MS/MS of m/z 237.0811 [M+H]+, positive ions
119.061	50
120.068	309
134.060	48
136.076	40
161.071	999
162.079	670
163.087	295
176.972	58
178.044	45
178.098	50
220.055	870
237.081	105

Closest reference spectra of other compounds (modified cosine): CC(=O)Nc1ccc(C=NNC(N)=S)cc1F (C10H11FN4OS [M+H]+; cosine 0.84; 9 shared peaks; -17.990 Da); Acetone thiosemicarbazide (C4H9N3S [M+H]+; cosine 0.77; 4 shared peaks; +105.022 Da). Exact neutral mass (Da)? 236.0732. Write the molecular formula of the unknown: C10H12N4OS. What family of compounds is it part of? Anilides. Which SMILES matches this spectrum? CC(=O)Nc1ccc(C=NNC(N)=S)cc1. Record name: Thiacetazone. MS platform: Orbitrap ID-X. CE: 20% (normalized).
